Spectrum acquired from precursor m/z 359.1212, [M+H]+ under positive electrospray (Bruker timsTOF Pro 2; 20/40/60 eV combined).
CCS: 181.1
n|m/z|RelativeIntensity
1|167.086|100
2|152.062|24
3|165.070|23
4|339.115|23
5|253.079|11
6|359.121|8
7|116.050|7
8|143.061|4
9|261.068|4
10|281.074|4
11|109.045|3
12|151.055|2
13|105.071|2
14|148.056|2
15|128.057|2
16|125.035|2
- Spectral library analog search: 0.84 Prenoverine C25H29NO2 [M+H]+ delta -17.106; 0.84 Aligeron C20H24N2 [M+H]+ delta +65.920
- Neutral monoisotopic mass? 358.1129
- Possible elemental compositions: C19H16F2N2O3 (+2.9 ppm), C19H19FN2O2S (-3.4 ppm), C11H20F2N4O5S (+4.7 ppm), C14H22F3O5P (-4.9 ppm), C13H17F2N6O2P (+5.7 ppm); 101 CHNOPSFCl formulas within 10 ppm
- Which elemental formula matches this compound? C19H16F2N2O3
- Present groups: amide; benzene ring
- What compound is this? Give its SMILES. Cc1onc(OC(F)F)c1NC(=O)C(c1ccccc1)c1ccccc1
- Give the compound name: N-[3-(difluoromethoxy)-5-methyl-1,2-oxazol-4-yl]-2,2-diphenylacetamide
